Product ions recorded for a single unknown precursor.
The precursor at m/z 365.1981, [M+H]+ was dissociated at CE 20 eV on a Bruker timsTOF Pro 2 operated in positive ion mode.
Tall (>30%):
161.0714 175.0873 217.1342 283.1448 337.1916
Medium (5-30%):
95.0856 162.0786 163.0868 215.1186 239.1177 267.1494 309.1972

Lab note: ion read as [M+H]+, so M = 365.1981 - 1.0073 = 364.1908 Da.
49 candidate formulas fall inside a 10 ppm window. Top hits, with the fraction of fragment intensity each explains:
C12H26FN8O2P +2.2 ppm, 100%
C21H24N4O2 +2.5 ppm, 100%
C14H21FN10O +6.7 ppm, 100%
Equal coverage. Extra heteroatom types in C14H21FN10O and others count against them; C21H24N4O2 stands (+2.5 ppm, RDBE 12).
Subformula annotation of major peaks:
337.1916 C21H25N2O2+, loss of nitrogen (N2)
283.1448 C17H19N2O2+, loss of C4H6N2
217.1342 C13H17N2O+, loss of C8H8N2O
175.0873 C10H11N2O+, loss of C11H14N2O
161.0714 C9H9N2O+, loss of C12H16N2O
Candidate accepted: C#CCCC1(CCC(=O)Nc2ccc3c(c2)CCC(=O)N3CC2CC2)N=N1, C21H24N4O2.
